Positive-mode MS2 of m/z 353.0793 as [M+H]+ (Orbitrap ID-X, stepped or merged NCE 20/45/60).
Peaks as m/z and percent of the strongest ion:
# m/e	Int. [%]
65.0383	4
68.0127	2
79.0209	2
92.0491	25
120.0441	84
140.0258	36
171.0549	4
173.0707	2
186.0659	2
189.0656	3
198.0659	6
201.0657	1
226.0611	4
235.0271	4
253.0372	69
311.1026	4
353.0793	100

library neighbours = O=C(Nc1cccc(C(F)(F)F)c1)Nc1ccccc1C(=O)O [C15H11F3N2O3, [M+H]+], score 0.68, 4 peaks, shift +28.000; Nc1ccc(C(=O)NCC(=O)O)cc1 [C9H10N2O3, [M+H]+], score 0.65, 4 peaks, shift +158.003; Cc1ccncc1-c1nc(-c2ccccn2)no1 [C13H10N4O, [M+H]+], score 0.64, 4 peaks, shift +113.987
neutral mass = 352.0727
candidate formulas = C18H21ClOS2 (-0.6 ppm), C13H18F2N2O3S2 (-1.9 ppm), C18H13ClN4O2 (-1.9 ppm), C14H22FO3PS2 (-3.3 ppm); 66 CHNOPSFCl formulas within 5 ppm
formula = C18H13ClN4O2
fragments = 226.0611 C12H8N3O2+, 198.0659 C11H8N3O+, 171.0549 C10H7N2O+, 140.0258 C7H7ClN+, 92.0491 C6H6N+
groups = ketone; aniline nitrogen; benzene ring; pyrimidine; aryl chloride
smiles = NC1=C(c2nc(=O)c3ccccc3[nH]2)C(=O)CN1c1ccc(Cl)cc1
